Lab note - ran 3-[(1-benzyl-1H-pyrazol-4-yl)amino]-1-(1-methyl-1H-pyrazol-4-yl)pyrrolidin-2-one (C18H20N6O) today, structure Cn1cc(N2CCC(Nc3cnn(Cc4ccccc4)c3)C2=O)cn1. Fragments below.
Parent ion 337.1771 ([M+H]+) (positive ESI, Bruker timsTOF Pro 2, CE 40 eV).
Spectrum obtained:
91.0547  100 [C7H7+] / 96.0562  3 [C4H6N3+] / 108.0560  2 [C5H6N3+] /
109.0637  4 / 110.0714  11 [C5H8N3+] / 122.0713  9 [C6H8N3+] /
123.0790  4 / 136.0508  2 [C6H6N3O+] / 157.0762  3 [C10H9N2+] /
164.0824  5 [C8H10N3O+] / 173.0950  6 / 200.1187  9 [C12H14N3+]
